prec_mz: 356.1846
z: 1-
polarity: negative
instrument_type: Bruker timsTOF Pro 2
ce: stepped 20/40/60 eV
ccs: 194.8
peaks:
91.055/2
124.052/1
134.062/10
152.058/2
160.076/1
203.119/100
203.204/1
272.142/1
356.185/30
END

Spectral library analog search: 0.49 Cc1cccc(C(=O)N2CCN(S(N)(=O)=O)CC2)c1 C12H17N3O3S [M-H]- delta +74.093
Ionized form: [M-H]-
What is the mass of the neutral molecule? 357.1913
Candidate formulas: C17H23N7O2 (+1.5 ppm), C11H25F2N7O4 (-4.8 ppm), C21H27NO4 (-6.0 ppm); 43 CHNOPSFCl formulas within 10 ppm
Deduce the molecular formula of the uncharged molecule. C17H23N7O2
Ring/double-bond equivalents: 10
Assigned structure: Cc1ccc(C(=O)N2CCN(C(=O)NC(C)c3nnnn3C)CC2)cc1
